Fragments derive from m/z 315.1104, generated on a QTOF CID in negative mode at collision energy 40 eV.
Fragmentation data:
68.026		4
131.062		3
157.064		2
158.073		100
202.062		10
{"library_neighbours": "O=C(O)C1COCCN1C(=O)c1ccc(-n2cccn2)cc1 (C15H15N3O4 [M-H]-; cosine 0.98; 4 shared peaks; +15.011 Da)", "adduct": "[M-H]-", "candidate_formulas": "C15H16N4O4 (+1.6 ppm), C17H23Cl2F (+5.0 ppm), C14H20O8 (+5.9 ppm), C10H14F2N8O2 (-9.8 ppm); 50 CHNOPSFCl formulas within 10 ppm", "formula": "C15H16N4O4", "groups": "carboxylic acid; amide; benzene ring; morpholine", "smiles": "Cc1cc(C(=O)N2CCOCC2C(=O)O)ccc1-n1cncn1"}
